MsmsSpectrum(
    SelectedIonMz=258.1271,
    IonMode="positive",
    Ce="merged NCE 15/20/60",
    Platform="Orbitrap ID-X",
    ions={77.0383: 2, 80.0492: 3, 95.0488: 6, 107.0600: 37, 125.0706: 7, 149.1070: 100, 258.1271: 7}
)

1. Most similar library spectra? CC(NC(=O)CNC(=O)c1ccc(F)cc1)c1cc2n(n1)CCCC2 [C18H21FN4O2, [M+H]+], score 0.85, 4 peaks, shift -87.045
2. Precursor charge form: [M+H]+
3. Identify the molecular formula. C11H19N3O2S
4. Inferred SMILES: CCS(=O)(=O)NC(C)c1cc2n(n1)CCCC2
